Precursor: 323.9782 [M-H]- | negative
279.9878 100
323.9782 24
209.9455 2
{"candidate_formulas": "C11H8ClN5OS2 (-1.2 ppm), C10H12ClNO5S2 (+2.9 ppm), C16H4FNO4S (+3.0 ppm), C11H2F3N5O2S (-8.2 ppm), C7H14Cl2NO7P (-9.3 ppm); 76 CHNOPSFCl formulas within 10 ppm", "formula": "C10H12ClNO5S2", "neutral_losses": "CO2 (carbon dioxide) to 279.9878", "smiles": "Cc1cc(S(=O)(=O)N2CCOC(C(=O)O)C2)sc1Cl", "instrument": "Bruker timsTOF Pro 2", "collision_energy": "stepped 20/40/60 eV", "ccs": "161.4"}
